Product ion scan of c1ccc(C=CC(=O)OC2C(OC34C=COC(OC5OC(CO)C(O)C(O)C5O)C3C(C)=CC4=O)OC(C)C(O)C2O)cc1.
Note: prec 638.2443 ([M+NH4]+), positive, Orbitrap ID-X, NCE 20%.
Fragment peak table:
<pre>
m/z 131.0486 intensidad 97 [C9H7O+]
m/z 165.0541 intensidad 3 [C9H9O3+]
m/z 259.0964 intensidad 16 [C15H15O4+]
m/z 277.1073 intensidad 100 [C15H17O5+]
</pre>
